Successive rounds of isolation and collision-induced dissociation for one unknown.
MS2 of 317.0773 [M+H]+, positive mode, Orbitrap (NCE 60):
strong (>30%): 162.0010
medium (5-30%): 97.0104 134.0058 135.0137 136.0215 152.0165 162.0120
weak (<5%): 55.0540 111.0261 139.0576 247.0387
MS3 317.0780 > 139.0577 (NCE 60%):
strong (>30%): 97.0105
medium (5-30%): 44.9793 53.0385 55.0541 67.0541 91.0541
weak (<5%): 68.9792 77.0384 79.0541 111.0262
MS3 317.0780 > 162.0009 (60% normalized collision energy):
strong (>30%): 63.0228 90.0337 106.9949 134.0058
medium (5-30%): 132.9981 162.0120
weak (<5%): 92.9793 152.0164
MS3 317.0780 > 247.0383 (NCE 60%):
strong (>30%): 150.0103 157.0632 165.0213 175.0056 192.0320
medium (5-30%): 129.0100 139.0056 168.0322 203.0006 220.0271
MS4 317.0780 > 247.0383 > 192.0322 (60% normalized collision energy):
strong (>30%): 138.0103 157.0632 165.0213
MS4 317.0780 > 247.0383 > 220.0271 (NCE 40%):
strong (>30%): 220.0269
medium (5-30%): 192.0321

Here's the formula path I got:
C16H17N2OS2+ -(C8H6N2OS)-> C8H11S+
C16H17N2OS2+ -(C8H13NS)-> C8H4NOS+
- State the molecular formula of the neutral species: C16H16N2OS2
- Give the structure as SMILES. CC(C)(CNC(=O)c1ccc2ncsc2c1)c1ccsc1
